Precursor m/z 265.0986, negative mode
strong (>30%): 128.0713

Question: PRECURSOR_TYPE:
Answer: [M-H]-
Question: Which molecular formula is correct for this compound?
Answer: C13H15FN2O3
Question: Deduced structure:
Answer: O=C(O)C1CCCN(C(=O)Nc2ccccc2F)C1
Question: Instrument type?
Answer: Orbitrap ID-X, MSn scans merged into one pseudo-MS2
Question: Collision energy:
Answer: stepped or merged NCE 15/20/40/60
